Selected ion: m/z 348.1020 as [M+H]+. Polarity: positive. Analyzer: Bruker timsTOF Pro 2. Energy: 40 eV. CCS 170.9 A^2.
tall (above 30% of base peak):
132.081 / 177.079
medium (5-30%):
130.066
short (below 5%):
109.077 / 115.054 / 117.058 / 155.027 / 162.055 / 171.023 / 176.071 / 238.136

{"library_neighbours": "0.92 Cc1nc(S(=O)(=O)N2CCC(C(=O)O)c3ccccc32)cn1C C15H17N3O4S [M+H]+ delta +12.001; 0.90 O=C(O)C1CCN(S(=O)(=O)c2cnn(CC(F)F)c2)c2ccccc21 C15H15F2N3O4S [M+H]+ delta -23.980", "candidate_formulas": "C16H17N3O4S (+2.2 ppm), C8H22ClN7O2S2 (-5.1 ppm), C9H17F3N5O4P (-6.6 ppm), C10H22ClN3O6S (+8.5 ppm), C13H18F5NO2S (-9.0 ppm); 86 CHNOPSFCl formulas within 10 ppm", "formula": "C16H17N3O4S", "precursor_ion": "C16H18N3O4S+", "fragments": "177.079 C10H11NO2+; 132.081 C9H10N+; 130.066 C9H8N+; 109.077 C6H9N2+", "groups": "carboxylic acid; aniline nitrogen; sulfonamide; benzene ring; imidazole", "smiles": "O=S(=O)(c1cnc2n1CCC2)N1CCC(C(=O)O)c2ccccc21"}
